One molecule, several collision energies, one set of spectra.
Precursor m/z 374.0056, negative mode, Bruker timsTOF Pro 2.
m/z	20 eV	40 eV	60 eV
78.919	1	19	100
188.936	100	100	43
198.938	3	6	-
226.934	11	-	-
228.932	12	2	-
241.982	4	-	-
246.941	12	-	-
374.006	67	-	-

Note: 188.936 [C6H3BrFO-] is the top peak at low CE, replaced by 78.919 [Br-] once the energy is high.
Question: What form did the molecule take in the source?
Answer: [M-H]-
Question: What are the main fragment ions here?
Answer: 188.936 C6H3BrFO-; 78.919 Br-
Question: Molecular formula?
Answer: C14H15BrFNO5
Question: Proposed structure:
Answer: O=C(O)CC1CN(C(=O)COc2ccc(Br)cc2F)CCO1
Question: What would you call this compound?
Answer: 2-{4-[2-(4-bromo-2-fluorophenoxy)acetyl]morpholin-2-yl}acetic acid
